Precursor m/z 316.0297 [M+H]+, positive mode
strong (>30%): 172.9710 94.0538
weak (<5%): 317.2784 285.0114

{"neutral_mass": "315.0219", "formula": "C11H14BrN3O3", "precursor_ion": "C11H15BrN3O3+", "fragments": "172.9710 C5H6BrN2+; 94.0538 C5H6N2+", "rdbe": "6", "groups": "alcohol; urea; pyridine; aryl bromide", "smiles": "O=C(Nc1ccncc1Br)NC1(CO)CCOC1", "instrument": "Bruker timsTOF Pro 2", "collision_energy": "stepped 20/40/60 eV", "ccs": "190.2"}
